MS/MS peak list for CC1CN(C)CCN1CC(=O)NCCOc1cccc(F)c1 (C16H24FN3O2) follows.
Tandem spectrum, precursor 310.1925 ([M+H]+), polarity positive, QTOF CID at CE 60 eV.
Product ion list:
large [over 30%]: 97.076, 112.100. medium [5 to 30%]: 84.081, 111.092, 127.123. small [up to 5%]: 70.065, 82.065.
